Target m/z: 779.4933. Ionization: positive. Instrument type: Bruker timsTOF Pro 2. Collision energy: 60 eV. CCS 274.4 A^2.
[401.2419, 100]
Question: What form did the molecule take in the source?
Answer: [2M+Na]+
Question: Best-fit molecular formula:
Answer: C21H34N2O4
Question: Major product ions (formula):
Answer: 401.2419 C21H34N2NaO4+
